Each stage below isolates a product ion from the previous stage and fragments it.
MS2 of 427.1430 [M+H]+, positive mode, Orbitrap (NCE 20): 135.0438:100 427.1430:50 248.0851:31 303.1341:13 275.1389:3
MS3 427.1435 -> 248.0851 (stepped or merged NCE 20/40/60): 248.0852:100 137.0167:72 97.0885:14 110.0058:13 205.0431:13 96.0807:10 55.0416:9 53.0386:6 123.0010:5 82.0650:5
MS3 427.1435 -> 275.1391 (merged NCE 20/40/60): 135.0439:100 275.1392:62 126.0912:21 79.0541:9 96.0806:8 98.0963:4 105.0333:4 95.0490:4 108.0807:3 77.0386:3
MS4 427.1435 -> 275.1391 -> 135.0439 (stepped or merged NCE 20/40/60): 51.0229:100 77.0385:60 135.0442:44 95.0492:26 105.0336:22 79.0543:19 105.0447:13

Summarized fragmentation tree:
C21H23N4O4S+ -(C9H9NO3)-> C12H14N3OS+
C21H23N4O4S+ -(C6H4N2OS)-> C15H19N2O3+ -(C7H12N2O)-> C8H7O2+
FORMULA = C21H22N4O4S
SMILES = O=C(CN1CCC(c2nc(-c3cccs3)no2)CC1)NCc1ccc2c(c1)OCO2
